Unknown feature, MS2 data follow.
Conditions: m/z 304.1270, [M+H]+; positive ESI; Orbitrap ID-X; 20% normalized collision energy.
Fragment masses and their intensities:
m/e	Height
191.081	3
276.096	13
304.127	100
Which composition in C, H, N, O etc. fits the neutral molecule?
C13H16F3N3O2
Structure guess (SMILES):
CN(CC(F)(F)F)C(=O)Cn1cnc(C2CCC2)cc1=O
